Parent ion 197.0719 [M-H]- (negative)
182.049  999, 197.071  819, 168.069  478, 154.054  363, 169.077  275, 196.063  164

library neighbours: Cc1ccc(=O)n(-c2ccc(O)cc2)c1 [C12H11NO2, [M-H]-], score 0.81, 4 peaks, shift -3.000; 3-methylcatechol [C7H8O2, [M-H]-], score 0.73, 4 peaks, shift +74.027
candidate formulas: C12H10N2O (-0.7 ppm), C4H12ClFN6 (-2.1 ppm)
formula: C12H10N2O
precursor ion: C12H9N2O-
fragments: 182.049 C11H6N2O-; 169.077 C11H9N2-; 154.054 C10H6N2-
class: Alkaloids and derivatives > Harmala alkaloids
smiles: Cc1[nH]ccc2c1[nH]c1cc(=O)ccc12
name: Harmol
instrument: Orbitrap ID-X, MSn scans merged into one pseudo-MS2
collision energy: merged NCE 20/40/60
